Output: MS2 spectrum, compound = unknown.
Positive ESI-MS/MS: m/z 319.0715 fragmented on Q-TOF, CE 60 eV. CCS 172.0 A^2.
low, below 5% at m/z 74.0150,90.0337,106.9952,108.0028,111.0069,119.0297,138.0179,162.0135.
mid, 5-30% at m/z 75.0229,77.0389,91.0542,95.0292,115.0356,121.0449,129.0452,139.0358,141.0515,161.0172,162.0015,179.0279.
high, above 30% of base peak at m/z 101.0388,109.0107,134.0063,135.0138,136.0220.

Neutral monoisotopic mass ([M+H]+): 319.0715 - 1.0073 = 318.0642 Da
Mass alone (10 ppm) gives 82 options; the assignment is C16H12F2N2OS, error +1.2 ppm, RDBE 11.
Candidate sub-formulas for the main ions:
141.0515 C8H7F2+, loss of C8H6N2OS
136.0220 C7H6NS+, loss of C9H7F2NO
135.0138 C7H5NS+, loss of C9H8F2NO
134.0063 C7H4NS+, loss of C9H9F2NO
121.0449 C8H6F+, loss of C8H7FN2OS
115.0356 C6H5F2+, loss of C10H8N2OS
101.0388 C8H5+, loss of C8H8F2N2OS
91.0542 C7H7+, loss of C9H6F2N2OS; benzyl/tropylium
75.0229 C6H3+, loss of C10H10F2N2OS
Q: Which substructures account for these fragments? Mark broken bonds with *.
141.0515 *C(C)c1cccc(F)c1F
136.0220 *c1ccc2ncsc2c1
135.0138 *c1ccc2ncsc2c1
134.0063 *c1ccc2ncsc2c1
With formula C16H12F2N2OS, the structure that explains the spectrum is CC(NC(=O)c1ccc2ncsc2c1)c1cccc(F)c1F.
